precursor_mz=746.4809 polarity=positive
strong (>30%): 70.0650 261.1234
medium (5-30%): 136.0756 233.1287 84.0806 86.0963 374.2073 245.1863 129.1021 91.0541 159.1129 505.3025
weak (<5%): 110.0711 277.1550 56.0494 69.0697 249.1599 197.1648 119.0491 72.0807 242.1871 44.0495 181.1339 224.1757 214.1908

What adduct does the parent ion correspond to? [M+H]+
Chemical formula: C38H63N7O8
Structure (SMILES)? CCC(C)C(NC(=O)C(Cc1ccc(O)cc1)NC(=O)C1CCCN1C(=O)C(NC(=O)C(N)CCCCN)C(C)CC)C(=O)NC(CC(C)C)C(=O)O
Compound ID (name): Neuromedin N
Instrument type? Orbitrap ID-X, MSn scans merged into one pseudo-MS2
Energy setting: stepped or merged NCE 20/30/40/60
